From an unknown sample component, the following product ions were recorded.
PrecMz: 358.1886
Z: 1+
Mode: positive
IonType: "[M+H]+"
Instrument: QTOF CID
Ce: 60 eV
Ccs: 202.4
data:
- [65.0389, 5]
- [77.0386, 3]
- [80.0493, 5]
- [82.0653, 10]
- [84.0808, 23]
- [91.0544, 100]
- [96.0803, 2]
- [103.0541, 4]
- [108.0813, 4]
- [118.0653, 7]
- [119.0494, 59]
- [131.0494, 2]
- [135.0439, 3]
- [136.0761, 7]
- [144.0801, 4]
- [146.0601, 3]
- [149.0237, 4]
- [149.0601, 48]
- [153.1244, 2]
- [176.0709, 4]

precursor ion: C18H24N5O3+
fragments: 149.0601 C9H9O2+; 119.0494 C8H7O+; 91.0544 C7H7+
formula: C18H23N5O3
rdbe: 10
smiles: Cc1c(C(=O)NC(C)c2ccc3c(c2)OCO3)nnn1C1CCNCC1
